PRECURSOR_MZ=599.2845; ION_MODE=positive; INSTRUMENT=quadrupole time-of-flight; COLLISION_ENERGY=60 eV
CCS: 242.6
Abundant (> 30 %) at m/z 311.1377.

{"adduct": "[2M+Na]+", "formula": "C16H20N2O3", "fragments": "311.1377 C16H20N2NaO3+"}
